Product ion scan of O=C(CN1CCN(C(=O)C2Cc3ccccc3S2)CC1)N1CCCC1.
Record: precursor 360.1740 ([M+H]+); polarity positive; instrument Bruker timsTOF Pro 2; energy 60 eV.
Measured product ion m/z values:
masses = np.array([70.065, 84.068, 91.055, 99.092, 135.027, 137.024, 161.006])
heights = np.array([6, 2, 28, 17, 100, 6, 3])
assignment = ["C4H8N+", "C4H8N2+", "C7H7+", "C5H11N2+", "C8H7S+", "", "C9H5OS+"]
